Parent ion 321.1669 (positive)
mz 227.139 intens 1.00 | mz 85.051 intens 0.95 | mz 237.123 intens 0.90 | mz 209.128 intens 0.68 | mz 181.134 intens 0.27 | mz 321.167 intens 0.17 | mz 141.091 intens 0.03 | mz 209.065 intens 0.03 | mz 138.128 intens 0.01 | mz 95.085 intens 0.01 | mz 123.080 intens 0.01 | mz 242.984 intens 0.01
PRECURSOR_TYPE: [M+H]+
What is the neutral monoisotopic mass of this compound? 320.1597
Identify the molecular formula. C14H20N6O3
Fragment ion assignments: 237.123 C12H17N2O3+; 209.128 C11H17N2O2+; 181.134 C10H17N2O+; 85.051 C2H5N4+
Enter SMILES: CCC1CCC2(CC1)NC(=O)N(CC(=O)Nc1ncn[nH]1)C2=O
MS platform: Orbitrap ID-X
Which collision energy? NCE 15
